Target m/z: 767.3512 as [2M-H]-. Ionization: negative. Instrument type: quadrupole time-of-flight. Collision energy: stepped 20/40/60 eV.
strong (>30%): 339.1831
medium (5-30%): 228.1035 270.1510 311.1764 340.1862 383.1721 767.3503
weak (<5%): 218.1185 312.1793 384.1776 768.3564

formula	C20H24N4O4
smiles	O=C(O)c1cn(C2CCCN(C(=O)c3ccc(C4CCOCC4)cc3)C2)nn1
name	1-{1-[4-(oxan-4-yl)benzoyl]piperidin-3-yl}-1H-1,2,3-triazole-4-carboxylic acid
